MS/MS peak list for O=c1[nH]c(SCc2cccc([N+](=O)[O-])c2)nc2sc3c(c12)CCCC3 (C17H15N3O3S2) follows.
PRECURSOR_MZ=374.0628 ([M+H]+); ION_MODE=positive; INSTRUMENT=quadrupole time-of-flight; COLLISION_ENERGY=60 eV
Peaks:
moz = { 78.046,89.039,90.047,118.065,119.073,123.014,136.040,146.060,150.038,151.009,153.005,178.032,179.040,181.042,209.992,237.015 };
i = { 5,41,100,4,3,6,31,7,3,47,3,8,33,4,6,3 };
